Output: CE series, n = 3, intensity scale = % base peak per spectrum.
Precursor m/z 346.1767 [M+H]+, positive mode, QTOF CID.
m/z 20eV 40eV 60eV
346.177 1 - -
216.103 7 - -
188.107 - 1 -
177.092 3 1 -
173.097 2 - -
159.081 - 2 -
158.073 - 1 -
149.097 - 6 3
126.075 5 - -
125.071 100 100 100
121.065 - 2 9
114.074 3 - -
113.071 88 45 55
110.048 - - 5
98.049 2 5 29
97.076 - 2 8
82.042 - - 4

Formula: C18H23N3O4
Smiles: COc1ccc(C2(C(=O)NCc3cn(C)nc3OC)CC(O)C2)cc1
